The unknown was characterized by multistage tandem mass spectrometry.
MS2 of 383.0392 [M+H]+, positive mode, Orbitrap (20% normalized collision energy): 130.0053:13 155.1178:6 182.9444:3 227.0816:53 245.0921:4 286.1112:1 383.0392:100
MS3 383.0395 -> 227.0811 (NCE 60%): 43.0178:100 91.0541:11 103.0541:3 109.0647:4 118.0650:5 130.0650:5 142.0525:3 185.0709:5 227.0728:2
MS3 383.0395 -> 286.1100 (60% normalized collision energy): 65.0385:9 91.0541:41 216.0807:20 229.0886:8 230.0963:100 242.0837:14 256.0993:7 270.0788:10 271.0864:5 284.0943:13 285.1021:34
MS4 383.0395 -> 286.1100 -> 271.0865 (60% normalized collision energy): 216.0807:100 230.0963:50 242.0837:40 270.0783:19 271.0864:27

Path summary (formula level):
C19H16BrN2O2+ -(C6H5Br)-> C13H11N2O2+
C19H16BrN2O2+ -(BrH2O)-> C19H14N2O+ -(CH3)-> C18H11N2O+
Q: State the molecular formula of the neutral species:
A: C19H15BrN2O2
Q: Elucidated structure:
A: CC(=O)c1nn(-c2cccc(C)c2)cc1C(=O)c1cccc(Br)c1
